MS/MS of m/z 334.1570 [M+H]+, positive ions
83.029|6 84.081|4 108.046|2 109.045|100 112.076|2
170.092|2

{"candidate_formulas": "C12H24ClN7S (-1.6 ppm), C17H20FN3O3 (+2.6 ppm), C10H23N9S2 (-6.2 ppm), C14H24FN3O3S (-7.6 ppm), C11H25ClFN3O5 (+9.1 ppm); 49 CHNOPSFCl formulas within 10 ppm", "formula": "C17H20FN3O3", "fragments": "109.045 C7H6F+, 84.081 C5H10N+", "smiles": "CC(Cc1ccccc1F)C(=O)N1CCC(c2n[nH]c(=O)o2)CC1", "instrument": "Bruker timsTOF Pro 2", "collision_energy": "60 eV", "ccs": "175.4"}
